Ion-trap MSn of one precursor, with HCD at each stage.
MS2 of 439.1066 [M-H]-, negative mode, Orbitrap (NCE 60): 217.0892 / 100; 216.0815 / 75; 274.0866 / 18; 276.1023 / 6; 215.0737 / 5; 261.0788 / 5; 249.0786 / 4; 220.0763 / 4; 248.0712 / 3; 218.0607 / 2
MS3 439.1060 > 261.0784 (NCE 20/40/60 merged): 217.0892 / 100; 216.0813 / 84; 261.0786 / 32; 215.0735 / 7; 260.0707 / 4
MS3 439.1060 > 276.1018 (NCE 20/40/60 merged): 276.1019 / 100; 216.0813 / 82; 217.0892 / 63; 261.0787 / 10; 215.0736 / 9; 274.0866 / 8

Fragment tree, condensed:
C23H20ClN2O5- -(C9H7ClN2)-> C14H13O5-
1. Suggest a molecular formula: C23H21ClN2O5
2. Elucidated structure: COC(=O)c1ccc(C2c3[nH]c4ccccc4c3CC(C(=O)OC)N2C(=O)CCl)cc1
3. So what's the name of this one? RSL3
